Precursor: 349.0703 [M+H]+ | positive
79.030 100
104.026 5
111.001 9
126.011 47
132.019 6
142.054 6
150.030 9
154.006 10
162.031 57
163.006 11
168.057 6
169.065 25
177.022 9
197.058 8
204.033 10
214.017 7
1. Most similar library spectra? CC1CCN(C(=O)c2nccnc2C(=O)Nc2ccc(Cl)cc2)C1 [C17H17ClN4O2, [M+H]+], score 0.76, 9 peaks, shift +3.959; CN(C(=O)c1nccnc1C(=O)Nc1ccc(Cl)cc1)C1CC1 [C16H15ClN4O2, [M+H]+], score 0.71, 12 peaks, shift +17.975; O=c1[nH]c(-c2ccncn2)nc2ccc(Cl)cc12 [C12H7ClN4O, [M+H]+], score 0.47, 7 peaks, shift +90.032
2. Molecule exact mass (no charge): 348.0625
3. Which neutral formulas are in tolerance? C15H13ClN4O4 (+1.4 ppm), C10H21O9PS (-3.9 ppm), C14H13F4N2O2P (-5.9 ppm), C11H19Cl2FN2O5 (-7.1 ppm); 123 CHNOPSFCl formulas within 10 ppm
4. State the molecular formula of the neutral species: C15H13ClN4O4
5. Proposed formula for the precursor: C15H14ClN4O4+
6. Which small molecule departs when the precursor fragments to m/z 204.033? C5H7NO4
7. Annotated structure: O=C(O)CCNC(=O)c1nccnc1C(=O)Nc1ccc(Cl)cc1
8. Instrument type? Bruker timsTOF Pro 2
9. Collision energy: 60 eV
10. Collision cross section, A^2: 181.6
